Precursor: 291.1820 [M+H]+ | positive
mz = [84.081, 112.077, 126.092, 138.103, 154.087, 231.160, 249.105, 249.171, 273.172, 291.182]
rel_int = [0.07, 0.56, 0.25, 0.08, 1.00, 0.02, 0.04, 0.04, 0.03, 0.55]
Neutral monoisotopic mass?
290.1743
Q: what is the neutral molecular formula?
C15H22N4O2
Diagnostic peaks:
84.081 = tetrahydropyridinium (piperidine type)
Assigned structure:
CC(=O)N1CCCC(C(=O)Nc2nccnc2C(C)C)C1
MS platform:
Bruker timsTOF Pro 2
Collision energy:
20 eV
CCS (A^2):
166.2
